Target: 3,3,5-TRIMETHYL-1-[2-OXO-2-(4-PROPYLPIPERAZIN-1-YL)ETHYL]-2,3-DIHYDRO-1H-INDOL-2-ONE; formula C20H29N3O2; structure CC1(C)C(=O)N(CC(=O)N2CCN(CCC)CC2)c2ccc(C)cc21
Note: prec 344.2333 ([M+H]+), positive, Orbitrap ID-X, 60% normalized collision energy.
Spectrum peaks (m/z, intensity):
strong (>30%): 160.1118
medium (5-30%): 129.1382 145.0882 188.1068
weak (<5%): 132.0804
